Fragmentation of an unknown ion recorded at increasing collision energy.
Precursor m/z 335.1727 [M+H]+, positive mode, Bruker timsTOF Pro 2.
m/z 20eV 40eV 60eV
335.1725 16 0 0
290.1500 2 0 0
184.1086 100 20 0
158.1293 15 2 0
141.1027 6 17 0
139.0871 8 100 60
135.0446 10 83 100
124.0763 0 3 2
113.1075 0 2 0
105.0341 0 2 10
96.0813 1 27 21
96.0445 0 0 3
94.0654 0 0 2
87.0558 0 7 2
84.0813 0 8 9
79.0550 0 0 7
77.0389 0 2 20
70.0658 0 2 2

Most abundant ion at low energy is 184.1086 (C8H14N3O2+); at high energy it is 135.0446 (C8H7O2+).
fragments	184.1086 C8H14N3O2+; 158.1293 C7H16N3O+; 141.1027 C7H13N2O+; 139.0871 C7H11N2O+; 135.0446 C8H7O2+; 105.0341 C7H5O+; 96.0813 C6H10N+; 77.0389 C6H5+
formula	C16H22N4O4
smiles	C(NC(=O)NC1CCN(CC(N)=O)CC1)c1ccc2c(c1)OCO2
name	2-[4-({[(1,3-dioxaindan-5-yl)methyl]carbamoyl}amino)piperidin-1-yl]acetamide
